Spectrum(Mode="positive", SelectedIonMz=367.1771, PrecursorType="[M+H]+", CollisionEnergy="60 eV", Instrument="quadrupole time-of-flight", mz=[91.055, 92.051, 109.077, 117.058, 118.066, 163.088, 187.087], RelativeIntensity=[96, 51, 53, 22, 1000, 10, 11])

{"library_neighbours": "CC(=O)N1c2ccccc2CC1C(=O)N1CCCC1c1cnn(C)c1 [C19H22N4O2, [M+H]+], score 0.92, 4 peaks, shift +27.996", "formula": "C20H22N4O3", "precursor_ion": "C20H23N4O3+", "fragments": "118.066 C8H8N+; 109.077 C6H9N2+; 92.051 C6H6N+; 91.055 C7H7+", "groups": "amide; benzene ring; pyridine", "smiles": "CC(=O)N1c2ccccc2CC1C(=O)NCCC(=O)NCc1cccnc1", "name": "3-{[(2S)-1-acetyl-2,3-dihydro-1H-indol-2-yl]formamido}-N-[(pyridin-3-yl)methyl]propanamide"}
